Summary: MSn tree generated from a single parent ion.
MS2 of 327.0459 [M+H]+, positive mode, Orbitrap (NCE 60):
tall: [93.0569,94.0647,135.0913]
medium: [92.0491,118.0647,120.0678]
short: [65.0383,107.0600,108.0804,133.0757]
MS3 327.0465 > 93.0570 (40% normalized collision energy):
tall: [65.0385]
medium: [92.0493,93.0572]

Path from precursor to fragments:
C13H15N2O4S2+ -(C7H8NO4S2)-> C6H7N+
1. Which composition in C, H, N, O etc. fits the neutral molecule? C13H14N2O4S2
2. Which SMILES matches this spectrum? CC(C(=O)O)N(Cc1cccnc1)S(=O)(=O)c1ccsc1
3. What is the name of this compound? 2-{N-[(pyridin-3-yl)methyl]thiophene-3-sulfonamido}propanoic acid
